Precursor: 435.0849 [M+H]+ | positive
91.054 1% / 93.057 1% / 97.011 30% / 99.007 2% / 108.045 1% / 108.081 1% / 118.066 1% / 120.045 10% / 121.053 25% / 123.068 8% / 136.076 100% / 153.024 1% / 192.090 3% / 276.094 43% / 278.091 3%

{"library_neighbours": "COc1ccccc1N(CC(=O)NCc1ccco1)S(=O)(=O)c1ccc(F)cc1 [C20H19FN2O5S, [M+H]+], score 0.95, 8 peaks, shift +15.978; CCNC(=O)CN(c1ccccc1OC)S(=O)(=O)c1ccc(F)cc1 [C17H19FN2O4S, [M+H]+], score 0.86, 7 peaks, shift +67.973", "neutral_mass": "434.0770", "formula": "C20H19FN2O4S2", "precursor_ion": "C20H20FN2O4S2+", "fragments": "136.076 C8H10NO+, 121.053 C7H7NO+, 97.011 C5H5S+", "name": "2-[N-(2-methoxyphenyl)-4-fluorobenzenesulfonamido]-N-[(thiophen-2-yl)methyl]acetamide", "smiles": "COc1ccccc1N(CC(=O)NCc1cccs1)S(=O)(=O)c1ccc(F)cc1", "instrument": "Bruker timsTOF Pro 2", "collision_energy": "stepped 20/40/60 eV", "ccs": "196.0"}
